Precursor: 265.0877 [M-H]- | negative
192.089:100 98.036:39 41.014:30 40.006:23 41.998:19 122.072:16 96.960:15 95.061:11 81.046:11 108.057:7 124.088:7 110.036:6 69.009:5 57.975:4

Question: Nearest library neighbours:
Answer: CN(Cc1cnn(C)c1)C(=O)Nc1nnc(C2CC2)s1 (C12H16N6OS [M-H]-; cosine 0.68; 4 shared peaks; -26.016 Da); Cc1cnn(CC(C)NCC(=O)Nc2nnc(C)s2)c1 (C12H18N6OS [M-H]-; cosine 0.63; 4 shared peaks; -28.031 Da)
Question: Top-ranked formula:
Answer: C10H14N6OS
Question: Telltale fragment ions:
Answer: 41.998 = cyanate
Question: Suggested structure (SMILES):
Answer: n1nc(NC(=O)N(C)Cc2cnn(C)c2)sc1C
Question: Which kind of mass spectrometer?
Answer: Orbitrap ID-X
Question: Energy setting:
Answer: NCE 60%
